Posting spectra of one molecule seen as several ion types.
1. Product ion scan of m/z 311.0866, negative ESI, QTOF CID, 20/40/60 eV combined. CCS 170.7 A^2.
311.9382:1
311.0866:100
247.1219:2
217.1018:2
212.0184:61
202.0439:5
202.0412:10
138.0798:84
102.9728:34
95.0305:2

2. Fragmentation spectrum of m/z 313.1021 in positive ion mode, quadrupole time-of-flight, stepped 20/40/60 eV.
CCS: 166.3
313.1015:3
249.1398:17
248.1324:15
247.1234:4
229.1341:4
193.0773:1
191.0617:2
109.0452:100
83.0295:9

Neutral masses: 312.0939 from 311.0866 as [M-H]-; 312.0948 from 313.1021 as [M+H]+.
- Determine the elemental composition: C14H17FN2O3S
- Label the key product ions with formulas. from the [M-H]- precursor, 202.0412 C7H10N2O3S-; 138.0798 C7H10N2O-
- Any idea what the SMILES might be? CC(C)(C)c1nnc(CS(=O)(=O)Cc2ccc(F)cc2)o1
